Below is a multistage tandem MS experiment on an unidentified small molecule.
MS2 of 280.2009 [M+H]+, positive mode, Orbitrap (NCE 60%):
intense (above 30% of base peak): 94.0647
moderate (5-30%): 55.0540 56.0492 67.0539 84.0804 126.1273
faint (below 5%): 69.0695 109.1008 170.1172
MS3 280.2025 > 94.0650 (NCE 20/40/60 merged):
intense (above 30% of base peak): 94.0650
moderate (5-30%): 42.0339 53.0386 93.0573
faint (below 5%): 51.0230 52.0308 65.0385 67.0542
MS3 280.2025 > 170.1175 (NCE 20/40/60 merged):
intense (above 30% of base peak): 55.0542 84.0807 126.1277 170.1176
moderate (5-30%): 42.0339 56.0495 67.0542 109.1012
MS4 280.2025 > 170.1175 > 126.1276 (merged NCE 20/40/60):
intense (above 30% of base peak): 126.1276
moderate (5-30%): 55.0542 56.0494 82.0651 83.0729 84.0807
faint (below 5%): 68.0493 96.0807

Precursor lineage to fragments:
C15H26N3O2+ -(C9H18N2O2)-> C6H8N+
C15H26N3O2+ -(C6H10N2)-> C9H16NO2+ -(CO2)-> C8H16N+
Q: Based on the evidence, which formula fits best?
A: C15H25N3O2
Q: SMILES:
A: CCC1(CO)CCN(C(=O)NCc2cccn2C)CC1
